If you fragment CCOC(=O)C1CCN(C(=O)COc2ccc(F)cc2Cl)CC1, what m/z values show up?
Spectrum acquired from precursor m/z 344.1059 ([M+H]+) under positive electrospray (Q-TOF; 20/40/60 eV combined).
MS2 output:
- S (over 30%): 82.0652 [C5H8N+], 156.1027 [C8H14NO2+], 344.1062 [C16H20ClFNO4+]
- M (5 to 30%): 84.0809 [C5H10N+], 112.0760 [C6H10NO+], 126.0918 [C7H12NO+], 127.0993 [C7H13NO+], 128.0709 [C6H10NO2+], 142.0870 [C7H12NO2+], 158.1182 [C8H16NO2+], 199.1208 [C10H17NO3+], 270.0696 [C13H14ClFNO2+]
Ion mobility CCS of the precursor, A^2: 178.7
